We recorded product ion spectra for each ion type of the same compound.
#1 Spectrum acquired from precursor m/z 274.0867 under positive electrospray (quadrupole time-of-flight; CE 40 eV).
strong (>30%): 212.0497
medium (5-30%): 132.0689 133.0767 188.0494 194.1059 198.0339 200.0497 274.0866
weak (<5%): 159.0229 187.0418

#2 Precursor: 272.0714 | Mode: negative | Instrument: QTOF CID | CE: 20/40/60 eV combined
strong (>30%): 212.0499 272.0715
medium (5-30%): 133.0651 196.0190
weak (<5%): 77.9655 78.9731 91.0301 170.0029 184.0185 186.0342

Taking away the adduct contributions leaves 273.0794 from 274.0867 as [M+H]+, 273.0787 from 272.0714 as [M-H]-.
FORMULA	C10H15N3O4S
FRAGMENTS	from the [M+H]+ precursor, 212.0497 C8H10N3O2S+; 200.0497 C7H10N3O2S+; 194.1059 C10H14N2O2+; 188.0494 C6H10N3O2S+; 133.0767 C8H9N2+
SMILES	CN(c1ccc(S(N)(=O)=O)cn1)C1COCC1O
